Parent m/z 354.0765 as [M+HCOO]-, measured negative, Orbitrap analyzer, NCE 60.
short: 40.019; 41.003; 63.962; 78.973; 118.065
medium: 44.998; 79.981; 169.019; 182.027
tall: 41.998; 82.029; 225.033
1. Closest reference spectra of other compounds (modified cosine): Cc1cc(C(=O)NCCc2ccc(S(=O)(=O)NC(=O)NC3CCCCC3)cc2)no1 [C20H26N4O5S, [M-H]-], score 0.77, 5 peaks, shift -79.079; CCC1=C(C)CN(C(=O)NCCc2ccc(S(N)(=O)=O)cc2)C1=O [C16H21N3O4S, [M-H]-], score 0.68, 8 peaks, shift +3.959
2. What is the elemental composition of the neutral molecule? C13H15N3O4S
3. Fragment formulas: 225.033 C9H9N2O3S-; 82.029 C4H4NO-; 41.998 CNO-
